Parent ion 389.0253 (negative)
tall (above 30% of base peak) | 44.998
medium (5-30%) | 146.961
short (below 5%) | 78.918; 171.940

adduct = [M+HCOO]-
formula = C15H13BrN4O
fragments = 171.940 C5H3BrNO-; 78.918 Br-
smiles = N#Cc1cc(N2CCC(Oc3ccncc3Br)C2)ccn1
instrument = Orbitrap ID-X
collision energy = NCE 60
